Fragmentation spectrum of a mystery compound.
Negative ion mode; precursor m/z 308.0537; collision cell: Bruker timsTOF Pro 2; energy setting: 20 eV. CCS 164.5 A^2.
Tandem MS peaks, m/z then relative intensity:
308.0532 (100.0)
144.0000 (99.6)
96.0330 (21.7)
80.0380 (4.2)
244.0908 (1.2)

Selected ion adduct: [M-H]-
Proposed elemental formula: C13H15N3O2S2
Any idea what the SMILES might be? Cc1ncc(S(=O)(=O)N2c3ccccc3SCC2C)[nH]1
